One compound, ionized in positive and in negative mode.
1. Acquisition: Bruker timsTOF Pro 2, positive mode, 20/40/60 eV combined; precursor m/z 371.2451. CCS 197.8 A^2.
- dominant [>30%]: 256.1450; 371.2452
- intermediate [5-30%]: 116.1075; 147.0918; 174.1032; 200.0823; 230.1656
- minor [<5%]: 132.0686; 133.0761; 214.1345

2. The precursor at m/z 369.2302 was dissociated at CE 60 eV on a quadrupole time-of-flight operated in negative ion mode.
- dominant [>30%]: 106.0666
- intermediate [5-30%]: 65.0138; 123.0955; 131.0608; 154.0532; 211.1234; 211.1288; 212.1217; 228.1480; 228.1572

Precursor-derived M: 370.2378 from 371.2451 as [M+H]+, 370.2375 from 369.2302 as [M-H]-.
FORMULA	C21H30N4O2
FRAGMENTS	from the [M+H]+ precursor, 256.1450 C15H18N3O+, 230.1656 C14H20N3+, 200.0823 C11H10N3O+, 174.1032 C10H12N3+, 116.1075 C6H14NO+
SMILES	Cc1ccccc1-n1nc(C(C)(C)C)cc1NC(=O)NCC1CCC(O)C1
